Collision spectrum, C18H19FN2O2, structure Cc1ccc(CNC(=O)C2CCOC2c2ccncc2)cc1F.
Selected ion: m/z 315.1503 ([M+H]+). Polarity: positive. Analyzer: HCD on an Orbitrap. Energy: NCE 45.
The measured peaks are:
high (above 30% of base peak): [148.039 [C8H6NO2+] / 148.075 [C9H10NO+]]
mid (5-30%): [80.049 [C5H6N+] / 123.060 [C8H8F+]]
low (below 5%): [93.057 [C6H7N+] / 120.080 [C8H10N+] / 122.060 [C7H8NO+] / 315.151 [C18H20FN2O2+]]
